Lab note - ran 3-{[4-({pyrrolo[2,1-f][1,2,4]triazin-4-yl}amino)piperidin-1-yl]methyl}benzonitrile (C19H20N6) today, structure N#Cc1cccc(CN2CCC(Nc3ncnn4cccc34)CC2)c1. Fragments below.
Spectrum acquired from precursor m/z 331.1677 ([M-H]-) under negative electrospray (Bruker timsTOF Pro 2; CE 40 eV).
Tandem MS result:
MZ  int (%)  assignment
133.0523  100  C6H5N4-
331.1692  33  C19H19N6-
102.0353  32  C7H4N-
159.0675  26  C8H7N4-
91.0308  21
157.0775  12  C10H9N2-
214.1086  10  C11H12N5-
131.0359  8  C6H3N4-
116.0508  7  C8H6N-
132.0583  6  C7H6N3-
Ion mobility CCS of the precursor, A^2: 191.8
